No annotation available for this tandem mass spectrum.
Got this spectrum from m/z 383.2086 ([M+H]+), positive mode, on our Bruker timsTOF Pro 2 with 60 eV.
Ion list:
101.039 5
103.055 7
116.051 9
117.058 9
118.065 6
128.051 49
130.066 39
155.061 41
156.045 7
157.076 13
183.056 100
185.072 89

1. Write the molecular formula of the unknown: C21H26N4O3
2. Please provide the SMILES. COCc1c(C(=O)N2CCC3(CCN(C)C3=O)CC2)cnn1-c1ccccc1
